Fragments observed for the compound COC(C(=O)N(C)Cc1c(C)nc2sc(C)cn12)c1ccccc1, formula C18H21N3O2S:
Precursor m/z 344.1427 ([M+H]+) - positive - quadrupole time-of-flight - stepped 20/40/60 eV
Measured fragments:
+++ over 30%:
165.0488; 166.0565; 344.1445
++ 5 to 30%:
121.0655; 151.0332; 194.0756
+ up to 5%:
91.0545; 153.0486; 180.0601; 241.0803
CCS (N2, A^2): 177.9
